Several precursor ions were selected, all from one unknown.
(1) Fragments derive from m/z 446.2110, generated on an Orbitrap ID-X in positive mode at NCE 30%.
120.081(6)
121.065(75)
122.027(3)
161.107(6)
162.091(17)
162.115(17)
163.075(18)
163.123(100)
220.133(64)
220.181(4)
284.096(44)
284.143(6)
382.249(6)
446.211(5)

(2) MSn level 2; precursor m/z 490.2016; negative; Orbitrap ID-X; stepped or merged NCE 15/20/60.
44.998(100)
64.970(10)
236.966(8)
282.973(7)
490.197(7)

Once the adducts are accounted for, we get 445.2037 from 446.2110 as [M+H]+; 445.2034 from 490.2016 as [M+HCOO]-.
Q: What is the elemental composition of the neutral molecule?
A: C23H31N3O4S
Q: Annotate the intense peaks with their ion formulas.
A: from the [M+HCOO]- precursor, 64.970 HO2S-
Q: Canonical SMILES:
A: c1cc(OC)ccc1CCC(=O)NCCCS(=O)(=O)N1CCN(c2ccccc2)CC1
